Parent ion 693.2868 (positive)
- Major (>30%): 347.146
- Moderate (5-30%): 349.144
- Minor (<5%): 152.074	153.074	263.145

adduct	[2M+H]+
neutral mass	346.1385
formula	C15H26N2O3S2
groups	sulfone; urea; thiophene
smiles	CC(CCS(C)(=O)=O)NC(=O)NC(c1cccs1)C(C)(C)C
instrument	Bruker timsTOF Pro 2
collision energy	20 eV
ccs	255.3
